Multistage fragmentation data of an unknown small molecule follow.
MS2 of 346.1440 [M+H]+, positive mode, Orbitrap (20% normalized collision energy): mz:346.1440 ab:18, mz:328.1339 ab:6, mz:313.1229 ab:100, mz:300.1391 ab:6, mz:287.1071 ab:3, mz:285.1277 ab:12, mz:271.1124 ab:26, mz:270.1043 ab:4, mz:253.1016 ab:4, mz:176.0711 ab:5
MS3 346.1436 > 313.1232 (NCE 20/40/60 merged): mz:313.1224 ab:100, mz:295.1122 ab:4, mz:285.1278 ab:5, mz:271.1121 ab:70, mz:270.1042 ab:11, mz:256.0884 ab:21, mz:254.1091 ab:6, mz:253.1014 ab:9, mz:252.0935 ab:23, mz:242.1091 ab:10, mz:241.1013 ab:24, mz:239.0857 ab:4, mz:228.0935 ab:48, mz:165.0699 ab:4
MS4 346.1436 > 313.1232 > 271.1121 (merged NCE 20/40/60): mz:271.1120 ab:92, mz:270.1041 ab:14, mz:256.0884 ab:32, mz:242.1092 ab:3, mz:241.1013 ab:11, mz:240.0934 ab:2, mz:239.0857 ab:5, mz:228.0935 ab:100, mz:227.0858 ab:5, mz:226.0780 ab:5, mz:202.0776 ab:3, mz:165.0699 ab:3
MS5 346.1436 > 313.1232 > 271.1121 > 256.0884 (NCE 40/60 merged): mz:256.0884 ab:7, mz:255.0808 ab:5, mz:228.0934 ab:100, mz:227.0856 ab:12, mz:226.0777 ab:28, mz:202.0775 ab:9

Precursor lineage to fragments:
C22H20NO3+ -(H3NO)-> C22H17O2+ -(C2H2O)-> C20H15O+ -(CH3)-> C19H12O+
Which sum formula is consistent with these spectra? C22H19NO3. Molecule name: HDAC8-IN-1. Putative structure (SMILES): COc1ccc(C=CC(=O)NO)c(-c2ccc(-c3ccccc3)cc2)c1.
